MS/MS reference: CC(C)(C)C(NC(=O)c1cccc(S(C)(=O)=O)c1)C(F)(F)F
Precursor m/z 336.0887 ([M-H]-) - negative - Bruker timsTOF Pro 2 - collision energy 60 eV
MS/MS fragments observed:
m/z 63.9629 | 142 / 68.9966 | 498 / 78.9865 | 652 / 89.0262 | 39 / 130.0293 | 1000 / 146.0247 | 365 / 175.0428 | 203 / 179.0175 | 377 / 193.9924 | 196 / 200.0326 | 55 / 216.0830 | 136 / 258.0040 | 296
CCS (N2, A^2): 174.6
